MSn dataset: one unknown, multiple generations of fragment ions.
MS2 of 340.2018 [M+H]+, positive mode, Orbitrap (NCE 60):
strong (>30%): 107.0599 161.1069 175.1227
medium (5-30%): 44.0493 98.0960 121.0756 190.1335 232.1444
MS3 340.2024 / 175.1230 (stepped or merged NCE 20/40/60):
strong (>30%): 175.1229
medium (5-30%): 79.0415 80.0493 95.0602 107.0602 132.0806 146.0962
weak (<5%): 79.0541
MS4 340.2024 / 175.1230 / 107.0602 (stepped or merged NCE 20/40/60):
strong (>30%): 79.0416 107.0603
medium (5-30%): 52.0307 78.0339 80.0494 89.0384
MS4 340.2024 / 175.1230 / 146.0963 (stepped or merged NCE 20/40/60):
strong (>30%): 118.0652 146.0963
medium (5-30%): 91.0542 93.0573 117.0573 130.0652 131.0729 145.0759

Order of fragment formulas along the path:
C20H26N3O2+, minus C9H11NO2 gives C11H15N2+, minus C5H8 gives C6H7N2+
C20H26N3O2+, minus C9H11NO2 gives C11H15N2+, minus CH3N gives C10H12N+
1. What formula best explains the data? C20H25N3O2
2. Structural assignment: c1(N2CCC(CNC(=O)COc3ccccc3C)CC2)ccncc1
